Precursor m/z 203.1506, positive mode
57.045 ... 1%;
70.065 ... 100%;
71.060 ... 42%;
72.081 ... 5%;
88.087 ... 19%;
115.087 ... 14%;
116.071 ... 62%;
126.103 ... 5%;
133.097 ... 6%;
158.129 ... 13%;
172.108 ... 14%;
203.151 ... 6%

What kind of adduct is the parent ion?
[M+H]+
Formulas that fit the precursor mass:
C8H18N4O2 (+1.7 ppm)
Molecular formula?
C8H18N4O2
Proposed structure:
CN=C(NC)NCCCC(N)C(=O)O
Name:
Symmetric dimethylarginine
Instrument:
Orbitrap ID-X
Energy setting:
NCE 30%
